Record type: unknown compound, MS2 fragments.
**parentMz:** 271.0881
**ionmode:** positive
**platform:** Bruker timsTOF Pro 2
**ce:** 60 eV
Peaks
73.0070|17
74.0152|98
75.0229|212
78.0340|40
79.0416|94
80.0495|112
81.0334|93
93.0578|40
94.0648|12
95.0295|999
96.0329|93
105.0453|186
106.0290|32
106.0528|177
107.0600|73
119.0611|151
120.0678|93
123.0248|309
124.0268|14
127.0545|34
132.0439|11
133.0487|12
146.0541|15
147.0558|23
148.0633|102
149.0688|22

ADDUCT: [M+H]+
FORMULA: C15H11FN2O2
GROUPS: amide; benzene ring; aryl fluoride
SMILES: Cc1nc2ccc(NC(=O)c3ccc(F)cc3)cc2o1
